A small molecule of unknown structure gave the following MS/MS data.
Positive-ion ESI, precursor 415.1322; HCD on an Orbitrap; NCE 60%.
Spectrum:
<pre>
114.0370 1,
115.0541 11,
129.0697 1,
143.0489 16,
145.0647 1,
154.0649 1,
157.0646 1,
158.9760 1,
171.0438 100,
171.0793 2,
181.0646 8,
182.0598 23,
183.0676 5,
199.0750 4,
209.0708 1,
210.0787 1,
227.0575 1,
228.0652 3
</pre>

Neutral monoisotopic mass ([M+H]+): 415.1322 - 1.0073 = 414.1249 Da
108 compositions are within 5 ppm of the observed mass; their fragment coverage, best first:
C21H22N2O5S 0.0 ppm, 99%
C16H21Cl2FN8 -0.2 ppm, 99%
C19H16F2N6O3 -0.7 ppm, 99%
Same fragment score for C21H22N2O5S and C16H21Cl2FN8; reported formula C21H22N2O5S (error 0.0 ppm, RDBE 12).
Identify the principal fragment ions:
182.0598 C12H8NO+, loss of C9H15NO4S
181.0646 C13H9O+, loss of C8H14N2O4S
171.0438 C11H7O2+, loss of C10H16N2O3S
143.0489 C10H7O+, loss of C11H16N2O4S
115.0541 C9H7+, loss of C12H16N2O5S
We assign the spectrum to nafcillin, formula C21H22N2O5S, SMILES CCOc1ccc2ccccc2c1C(=O)NC1C(=O)N2C1SC(C)(C)C2C(=O)O.
How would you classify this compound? Carboxylic acids and derivatives / Amino acids, peptides, and analogues
